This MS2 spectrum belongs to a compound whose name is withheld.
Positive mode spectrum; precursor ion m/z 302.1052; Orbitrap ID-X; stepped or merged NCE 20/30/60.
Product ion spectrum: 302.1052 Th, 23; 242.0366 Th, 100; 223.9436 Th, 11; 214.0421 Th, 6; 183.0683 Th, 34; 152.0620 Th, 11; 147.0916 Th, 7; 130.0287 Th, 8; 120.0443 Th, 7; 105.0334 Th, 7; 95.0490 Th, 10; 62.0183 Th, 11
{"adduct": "[M+H]+", "formula": "C16H16ClN3O", "groups": "lactam; aniline nitrogen; benzene ring; aryl chloride", "smiles": "CN1C(=O)c2ccccc2NC(c2ccccc2Cl)N1C"}
